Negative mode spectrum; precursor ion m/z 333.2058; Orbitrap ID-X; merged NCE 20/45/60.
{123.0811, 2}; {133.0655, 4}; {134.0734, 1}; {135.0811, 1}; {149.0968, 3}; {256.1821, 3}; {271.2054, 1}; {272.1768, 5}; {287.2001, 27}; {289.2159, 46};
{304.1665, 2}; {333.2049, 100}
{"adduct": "[M-H]-", "formula": "C20H30O4", "fragments": "289.2159 C19H29O2-; 287.2001 C19H27O2-; 272.1768 C18H24O2-; 133.0655 C9H9O-", "groups": "lactone, alcohol", "smiles": "CC1C2=CC(=O)OC2(O)CC2C1CCC1C(C)(C)CCC(O)C21C"}
